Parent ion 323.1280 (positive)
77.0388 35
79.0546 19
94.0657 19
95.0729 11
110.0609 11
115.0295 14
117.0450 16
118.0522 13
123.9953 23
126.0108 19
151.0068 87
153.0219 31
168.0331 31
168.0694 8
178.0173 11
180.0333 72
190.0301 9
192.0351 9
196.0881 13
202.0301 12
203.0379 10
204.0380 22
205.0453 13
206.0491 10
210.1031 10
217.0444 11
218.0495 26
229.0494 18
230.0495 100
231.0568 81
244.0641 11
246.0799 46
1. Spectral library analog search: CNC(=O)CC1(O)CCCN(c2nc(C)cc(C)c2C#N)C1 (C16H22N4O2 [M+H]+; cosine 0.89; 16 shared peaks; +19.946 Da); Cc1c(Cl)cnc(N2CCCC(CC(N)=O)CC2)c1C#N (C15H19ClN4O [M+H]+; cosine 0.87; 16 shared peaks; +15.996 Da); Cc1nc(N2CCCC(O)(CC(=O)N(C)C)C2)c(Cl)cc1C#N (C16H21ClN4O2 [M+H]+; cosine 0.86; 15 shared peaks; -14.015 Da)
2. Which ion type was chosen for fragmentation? [M+H]+
3. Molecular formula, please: C15H19ClN4O2
4. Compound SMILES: CNC(=O)CC1(O)CCCN(c2ncc(Cl)c(C)c2C#N)C1
5. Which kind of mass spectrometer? Bruker timsTOF Pro 2
6. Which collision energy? 60 eV
7. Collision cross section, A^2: 172.4
